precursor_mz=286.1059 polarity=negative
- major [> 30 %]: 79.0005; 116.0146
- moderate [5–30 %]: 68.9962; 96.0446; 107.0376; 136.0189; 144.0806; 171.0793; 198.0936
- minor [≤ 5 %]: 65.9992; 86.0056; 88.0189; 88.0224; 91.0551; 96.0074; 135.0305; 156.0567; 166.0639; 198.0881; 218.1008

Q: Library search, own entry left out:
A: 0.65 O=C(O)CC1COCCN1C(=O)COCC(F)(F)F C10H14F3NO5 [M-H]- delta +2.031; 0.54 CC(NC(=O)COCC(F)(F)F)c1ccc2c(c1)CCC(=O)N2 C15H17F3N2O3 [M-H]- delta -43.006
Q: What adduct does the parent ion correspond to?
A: [M-H]-
Q: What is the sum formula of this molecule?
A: C14H16F3NO2
Q: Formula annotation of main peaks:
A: 144.0806 C10H10N-, 107.0376 C6H5NO-, 96.0446 C5H6NO-, 79.0005 C2HF2O-, 68.9962 CF3-
Q: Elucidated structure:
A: O=C(COCC(F)(F)F)NC1CC1Cc1ccccc1
Q: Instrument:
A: Bruker timsTOF Pro 2
Q: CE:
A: 40 eV
Q: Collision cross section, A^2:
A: 164.7
